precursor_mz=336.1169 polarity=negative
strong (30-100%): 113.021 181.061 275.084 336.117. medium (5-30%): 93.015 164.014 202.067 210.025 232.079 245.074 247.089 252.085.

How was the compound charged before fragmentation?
[M-H]-
Formula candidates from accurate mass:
C9H17F2N9OS (-0.9 ppm), C16H17F2N3O3 (+1.1 ppm), C12H21F5NO2P (+3.5 ppm), C11H18ClF2N7O (+3.7 ppm); 61 CHNOPSFCl formulas within 10 ppm
Best-fit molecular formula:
C16H17F2N3O3
Major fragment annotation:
275.084 C14H12FN2O3-; 252.085 C13H12F2NO2-; 202.067 C12H9FNO-; 181.061 C8H9N2O3-; 113.021 C6H3F2-; 93.015 C6H2F-
Structure, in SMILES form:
Cc1noc(C(NC(=O)c2cc(F)ccc2F)C2CCOCC2)n1
Instrument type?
Bruker timsTOF Pro 2
CE:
20/40/60 eV combined
Collision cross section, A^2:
180.4
